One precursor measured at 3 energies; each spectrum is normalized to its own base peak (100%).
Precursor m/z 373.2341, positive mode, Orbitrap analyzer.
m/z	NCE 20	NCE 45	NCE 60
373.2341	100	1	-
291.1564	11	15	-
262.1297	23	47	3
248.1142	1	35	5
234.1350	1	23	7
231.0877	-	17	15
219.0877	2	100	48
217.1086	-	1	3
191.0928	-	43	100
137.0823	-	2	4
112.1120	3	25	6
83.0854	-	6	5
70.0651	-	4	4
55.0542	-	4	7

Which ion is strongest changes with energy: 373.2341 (C19H29N6O2+) at the low end, 191.0928 (C9H11N4O+) at the high end.
{"adduct": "[M+H]+", "formula": "C19H28N6O2", "smiles": "c1(NC(=O)C2CC(=O)N(C3CCCCC3)C2)cnc(N2CCNCC2)nc1"}
